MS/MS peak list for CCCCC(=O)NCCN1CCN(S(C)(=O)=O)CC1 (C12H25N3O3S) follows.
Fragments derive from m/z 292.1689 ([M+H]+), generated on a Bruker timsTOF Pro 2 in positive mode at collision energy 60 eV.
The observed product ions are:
# 30-100%
128.1073
# 5-30%
85.0651, 85.0513
# 0-5%
112.0989, 97.0765, 99.0902, 68.0498, 84.0814, 82.0637
CCS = 170.7
